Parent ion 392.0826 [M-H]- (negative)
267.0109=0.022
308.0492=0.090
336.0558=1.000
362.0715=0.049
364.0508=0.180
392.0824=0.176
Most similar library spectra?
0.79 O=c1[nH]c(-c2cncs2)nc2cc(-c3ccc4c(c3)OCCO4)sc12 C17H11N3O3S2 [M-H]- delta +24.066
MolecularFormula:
C19H15N5O3S
Give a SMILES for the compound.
C1COc2ccc(-c3cc4nc(-c5nnc(C6CC6)[nH]5)[nH]c(=O)c4s3)cc2O1
Instrument:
Bruker timsTOF Pro 2
Collision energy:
40 eV
CCS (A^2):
216.4
